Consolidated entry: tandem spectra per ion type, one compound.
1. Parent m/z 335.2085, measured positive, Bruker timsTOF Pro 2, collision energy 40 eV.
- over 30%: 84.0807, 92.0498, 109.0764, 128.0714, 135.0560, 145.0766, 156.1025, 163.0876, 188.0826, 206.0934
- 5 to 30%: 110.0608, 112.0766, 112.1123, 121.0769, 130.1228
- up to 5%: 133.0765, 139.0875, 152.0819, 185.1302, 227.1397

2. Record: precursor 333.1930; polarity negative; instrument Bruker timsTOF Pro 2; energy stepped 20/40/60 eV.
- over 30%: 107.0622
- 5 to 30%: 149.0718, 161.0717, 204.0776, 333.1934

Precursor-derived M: 334.2012 from 335.2085 as [M+H]+; 334.2003 from 333.1930 as [M-H]-.
Q: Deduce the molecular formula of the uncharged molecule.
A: C17H26N4O3
Q: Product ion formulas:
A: from the [M+H]+ precursor, 163.0876 C9H11N2O+; 156.1025 C8H14NO2+; 145.0766 C9H9N2+; 109.0764 C6H9N2+; 84.0807 C5H10N+
Q: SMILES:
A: CCOC1CCCN(C(=O)NCCC(=O)Nc2ccc(C)cn2)C1
